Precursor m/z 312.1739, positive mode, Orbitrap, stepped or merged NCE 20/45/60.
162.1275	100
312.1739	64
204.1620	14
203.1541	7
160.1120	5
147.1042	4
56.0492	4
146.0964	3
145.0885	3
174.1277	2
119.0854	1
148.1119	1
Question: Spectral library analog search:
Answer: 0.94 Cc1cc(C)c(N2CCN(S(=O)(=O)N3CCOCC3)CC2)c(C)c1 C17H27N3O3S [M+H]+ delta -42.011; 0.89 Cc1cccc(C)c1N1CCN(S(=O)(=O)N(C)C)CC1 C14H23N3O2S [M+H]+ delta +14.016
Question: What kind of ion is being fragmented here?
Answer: [M+H]+
Question: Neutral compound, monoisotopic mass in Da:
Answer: 311.1667
Question: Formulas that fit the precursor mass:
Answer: C15H25N3O2S (-0.4 ppm), C14H27ClFNO3 (+0.9 ppm), C8H22FN9OS (+4.6 ppm); 13 CHNOPSFCl formulas within 5 ppm
Question: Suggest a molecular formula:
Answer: C15H25N3O2S
Question: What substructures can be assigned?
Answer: aniline nitrogen, sulfonamide, benzene ring, piperazine
Question: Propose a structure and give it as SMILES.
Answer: Cc1cc(C)c(N2CCN(S(=O)(=O)N(C)C)CC2)c(C)c1
Question: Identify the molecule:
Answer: 4-mesityl-N,N-dimethyl-1-piperazinesulfonamide
